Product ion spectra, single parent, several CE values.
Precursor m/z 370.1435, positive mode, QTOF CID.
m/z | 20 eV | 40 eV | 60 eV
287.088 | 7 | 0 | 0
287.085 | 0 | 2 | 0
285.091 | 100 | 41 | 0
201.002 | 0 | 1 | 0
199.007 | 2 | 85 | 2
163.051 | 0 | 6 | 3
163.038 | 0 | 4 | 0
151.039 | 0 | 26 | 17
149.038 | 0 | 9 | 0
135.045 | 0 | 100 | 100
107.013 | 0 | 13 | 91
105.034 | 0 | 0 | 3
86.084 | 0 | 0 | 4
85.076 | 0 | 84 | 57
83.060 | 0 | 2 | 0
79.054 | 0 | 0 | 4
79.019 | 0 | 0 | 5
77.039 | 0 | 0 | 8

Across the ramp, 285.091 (C12H17N2O4S+) is the base peak at the low end and 135.045 (C8H7O2+) at the high end.
ADDUCT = [M+H]+
FORMULA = C16H23N3O5S
NAME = 4-(2,3-dihydro-1,4-benzodioxine-6-sulfonyl)-N-propylpiperazine-1-carboxamide
SMILES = CCCNC(=O)N1CCN(S(=O)(=O)c2ccc3c(c2)OCCO3)CC1
